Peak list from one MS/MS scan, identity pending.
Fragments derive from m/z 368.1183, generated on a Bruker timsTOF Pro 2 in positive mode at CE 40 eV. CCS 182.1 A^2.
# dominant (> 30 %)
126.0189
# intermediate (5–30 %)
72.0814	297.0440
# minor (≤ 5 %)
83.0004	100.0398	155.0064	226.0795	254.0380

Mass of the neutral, [M+H]+ basis: 368.1183 - 1.0073 = 367.1110 Da
Of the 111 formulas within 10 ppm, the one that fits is C17H19ClFN3O3 (+3.1 ppm, RDBE 9).
Annotated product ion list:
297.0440 C13H11ClFN2O3+, loss of pyrrolidine (C4H9N)
126.0189 C5H4NO3+, loss of C12H16ClFN2
72.0814 C4H10N+, loss of C13H10ClFN2O3
Substructure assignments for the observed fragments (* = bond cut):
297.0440 *C(CNC(=O)c1cc(OC)no1)c1c(F)cccc1Cl
126.0189 *C(=O)c1cc(OC)no1
72.0814 *N1CCCC1
Solution: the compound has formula C17H19ClFN3O3 and SMILES COc1cc(C(=O)NCC(c2c(F)cccc2Cl)N2CCCC2)on1.
